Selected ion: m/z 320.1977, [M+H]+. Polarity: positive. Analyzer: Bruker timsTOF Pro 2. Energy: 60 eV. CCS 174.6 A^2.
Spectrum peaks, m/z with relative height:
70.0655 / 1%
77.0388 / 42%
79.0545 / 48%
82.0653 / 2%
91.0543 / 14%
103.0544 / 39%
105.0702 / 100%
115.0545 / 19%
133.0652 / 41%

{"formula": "C17H25N3O3", "groups": "amide; tertiary amine; benzene ring; morpholine", "smiles": "CCc1ccccc1C(=O)N1CCOC(CN(C)CC(N)=O)C1"}
